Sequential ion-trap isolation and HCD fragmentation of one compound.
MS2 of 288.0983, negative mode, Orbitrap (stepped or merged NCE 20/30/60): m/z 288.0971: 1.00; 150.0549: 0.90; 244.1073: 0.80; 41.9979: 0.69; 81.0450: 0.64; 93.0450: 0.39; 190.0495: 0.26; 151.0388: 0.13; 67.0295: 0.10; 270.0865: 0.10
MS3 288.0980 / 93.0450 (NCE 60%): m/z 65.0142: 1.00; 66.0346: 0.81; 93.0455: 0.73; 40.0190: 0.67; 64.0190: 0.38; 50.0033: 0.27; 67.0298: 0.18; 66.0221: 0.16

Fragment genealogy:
C14H14N3O4-, minus C9H9NO4 gives C5H5N2-
What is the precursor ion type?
[M-H]-
So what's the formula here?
C14H15N3O4
Which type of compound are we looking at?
Amino acids, peptides, and analogues
Report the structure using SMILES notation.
COc1ccc(C(=O)NC(Cc2cnc[nH]2)C(=O)O)cc1
